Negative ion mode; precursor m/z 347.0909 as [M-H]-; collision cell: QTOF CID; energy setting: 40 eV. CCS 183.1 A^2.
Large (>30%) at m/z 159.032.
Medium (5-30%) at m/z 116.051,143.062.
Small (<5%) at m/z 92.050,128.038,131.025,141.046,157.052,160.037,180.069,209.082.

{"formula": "C17H12N6O3", "groups": "carboxylic acid, amide, benzene ring, pyrazole", "smiles": "O=C(O)c1cc(C(=O)Nc2ccc3[nH]nnc3c2)n(-c2ccccc2)n1", "name": "5-[(1H-1,2,3-benzotriazol-5-yl)carbamoyl]-1-phenyl-1H-pyrazole-3-carboxylic acid"}
